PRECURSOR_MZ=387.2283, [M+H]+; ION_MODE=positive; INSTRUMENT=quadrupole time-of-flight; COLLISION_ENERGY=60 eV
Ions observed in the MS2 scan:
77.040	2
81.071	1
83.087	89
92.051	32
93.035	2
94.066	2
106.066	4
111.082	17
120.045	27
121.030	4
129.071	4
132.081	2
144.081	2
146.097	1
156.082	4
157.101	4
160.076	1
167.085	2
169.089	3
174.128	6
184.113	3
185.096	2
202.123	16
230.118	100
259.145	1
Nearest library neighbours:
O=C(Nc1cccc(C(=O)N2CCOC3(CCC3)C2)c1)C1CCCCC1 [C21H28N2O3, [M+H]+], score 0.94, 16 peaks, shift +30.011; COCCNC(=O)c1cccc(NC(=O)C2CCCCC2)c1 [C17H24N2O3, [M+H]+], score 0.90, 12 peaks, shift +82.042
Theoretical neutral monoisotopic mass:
386.2206
Composition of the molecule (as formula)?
C22H30N2O4
Neutral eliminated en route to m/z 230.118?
C8H15NO2
Compute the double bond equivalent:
9
Give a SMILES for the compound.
C1COCCC12CN(C(=O)c1cccc(NC(=O)C3CCCCC3)c1)CCO2
